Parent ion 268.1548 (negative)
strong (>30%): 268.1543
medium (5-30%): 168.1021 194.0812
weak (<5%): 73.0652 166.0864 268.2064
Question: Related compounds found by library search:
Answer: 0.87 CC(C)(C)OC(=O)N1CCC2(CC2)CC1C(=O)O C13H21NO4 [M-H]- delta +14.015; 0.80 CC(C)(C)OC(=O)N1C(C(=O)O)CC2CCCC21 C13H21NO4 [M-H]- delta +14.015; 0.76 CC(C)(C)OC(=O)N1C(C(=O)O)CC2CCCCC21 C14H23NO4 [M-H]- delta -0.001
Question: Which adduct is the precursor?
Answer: [M-H]-
Question: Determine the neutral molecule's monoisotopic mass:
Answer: 269.1627
Question: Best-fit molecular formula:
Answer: C14H23NO4
Question: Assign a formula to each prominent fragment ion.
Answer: 194.0812 C10H12NO3-; 168.1021 C9H14NO2-; 166.0864 C9H12NO2-
Question: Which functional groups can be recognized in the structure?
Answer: carboxylic acid; carbamate; pyrrolidine
Question: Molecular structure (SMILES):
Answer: OC(=O)C1CC2(CCCC2)CN1C(=O)OC(C)(C)C
Question: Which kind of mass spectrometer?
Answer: Orbitrap ID-X
Question: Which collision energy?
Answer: NCE 20%
